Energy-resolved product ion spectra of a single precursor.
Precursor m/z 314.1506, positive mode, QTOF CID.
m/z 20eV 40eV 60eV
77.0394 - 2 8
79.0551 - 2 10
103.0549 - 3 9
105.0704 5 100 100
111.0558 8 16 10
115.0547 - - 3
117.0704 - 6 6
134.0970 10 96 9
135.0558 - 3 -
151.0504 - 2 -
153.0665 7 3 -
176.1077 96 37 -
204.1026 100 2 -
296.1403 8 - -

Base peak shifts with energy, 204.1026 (C12H14NO2+) first, then 105.0704 (C8H9+) at the top of the ramp.
Precursor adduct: [M+H]+
Fragment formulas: 204.1026 C12H14NO2+; 176.1077 C11H14NO+; 134.0970 C9H12N+; 111.0558 C5H7N2O+; 105.0704 C8H9+
Molecular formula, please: C17H19N3O3
What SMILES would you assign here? CC(=O)N(CCc1ccccc1)CC(=O)Nc1ncccc1O
